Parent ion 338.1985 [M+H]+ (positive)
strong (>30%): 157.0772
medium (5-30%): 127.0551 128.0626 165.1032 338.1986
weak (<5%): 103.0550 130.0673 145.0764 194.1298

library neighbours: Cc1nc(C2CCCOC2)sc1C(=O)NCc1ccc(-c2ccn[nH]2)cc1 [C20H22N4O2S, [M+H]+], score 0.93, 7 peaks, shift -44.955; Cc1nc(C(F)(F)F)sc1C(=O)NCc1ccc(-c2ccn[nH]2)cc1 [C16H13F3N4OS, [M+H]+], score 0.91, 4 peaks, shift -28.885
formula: C19H23N5O
smiles: CCn1cc(C(=O)NCc2ccc(-c3ccn[nH]3)cc2)c(C(C)C)n1
instrument: Bruker timsTOF Pro 2
collision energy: 20/40/60 eV combined
ccs: 189.8
